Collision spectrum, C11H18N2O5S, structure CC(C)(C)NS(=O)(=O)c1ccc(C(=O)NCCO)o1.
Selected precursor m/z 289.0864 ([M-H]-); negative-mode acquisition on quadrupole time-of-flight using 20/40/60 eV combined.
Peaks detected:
moz = np.array([81.022,86.025,136.042,168.053,202.054,289.086])
int = np.array([7,10,4,5,100,58])
assignment = ["C4H3NO-","C3H4NO2-","C4H10NO2S-","","C8H12NO3S-","C11H17N2O5S-"]
Ion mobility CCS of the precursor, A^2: 168.2
